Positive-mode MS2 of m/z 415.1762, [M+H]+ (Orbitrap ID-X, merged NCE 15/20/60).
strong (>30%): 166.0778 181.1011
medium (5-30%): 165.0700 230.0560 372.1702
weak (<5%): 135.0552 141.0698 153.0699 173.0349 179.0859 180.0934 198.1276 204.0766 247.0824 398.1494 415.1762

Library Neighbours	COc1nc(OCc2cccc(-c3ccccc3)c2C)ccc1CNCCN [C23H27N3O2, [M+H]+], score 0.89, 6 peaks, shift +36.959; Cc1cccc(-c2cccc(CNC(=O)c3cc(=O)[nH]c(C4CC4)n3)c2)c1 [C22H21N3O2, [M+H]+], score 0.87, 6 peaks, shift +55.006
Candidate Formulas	C24H22N4O3 (-0.6 ppm), C19H31ClN4S2 (+2.6 ppm), C21H28F2O4S (+3.1 ppm); 70 CHNOPSFCl formulas within 5 ppm
Formula	C24H22N4O3
Fragments	372.1702 C23H22N3O2+; 230.0560 C11H8N3O3+; 181.1011 C14H13+; 166.0778 C13H10+; 165.0700 C13H9+
Smiles	Cc1ccc(-c2cccc(CNC(=O)Nc3cccc(N4C(=O)CNC4=O)c3)c2)cc1
